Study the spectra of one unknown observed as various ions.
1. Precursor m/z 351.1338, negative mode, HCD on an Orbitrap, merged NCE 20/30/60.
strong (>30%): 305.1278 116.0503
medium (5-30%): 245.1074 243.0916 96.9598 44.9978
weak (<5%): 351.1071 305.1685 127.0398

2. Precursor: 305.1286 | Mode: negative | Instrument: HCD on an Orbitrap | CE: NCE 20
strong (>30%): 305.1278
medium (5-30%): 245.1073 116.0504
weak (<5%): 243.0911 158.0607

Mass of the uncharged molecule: 306.1356 from 351.1338 as [M+HCOO]-; 306.1359 from 305.1286 as [M-H]-.
Formula: C19H18N2O2
Fragments: from the [M+HCOO]- precursor, 305.1278 C19H17N2O2-; 245.1074 C17H13N2-; 243.0916 C17H11N2-; 116.0503 C8H6N-
Name: Fusarindole B
Smiles: [nH]1cc(C(c2c[nH]c3ccccc23)C(O)CO)c2ccccc12
